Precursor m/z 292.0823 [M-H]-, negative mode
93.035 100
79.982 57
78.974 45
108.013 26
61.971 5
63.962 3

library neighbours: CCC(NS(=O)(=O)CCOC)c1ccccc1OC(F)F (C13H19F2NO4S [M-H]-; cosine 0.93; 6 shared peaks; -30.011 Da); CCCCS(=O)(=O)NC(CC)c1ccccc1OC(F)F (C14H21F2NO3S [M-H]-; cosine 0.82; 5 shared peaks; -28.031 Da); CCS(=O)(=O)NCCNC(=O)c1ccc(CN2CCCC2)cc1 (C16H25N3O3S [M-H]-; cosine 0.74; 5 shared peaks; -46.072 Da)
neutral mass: 293.0897
formula: C12H17F2NO3S
rdbe: 4
smiles: CCC(NS(=O)(=O)CC)c1ccccc1OC(F)F
name: N-{1-[2-(difluoromethoxy)phenyl]propyl}ethane-1-sulfonamide
instrument: Bruker timsTOF Pro 2
collision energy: 60 eV
ccs: 158.0
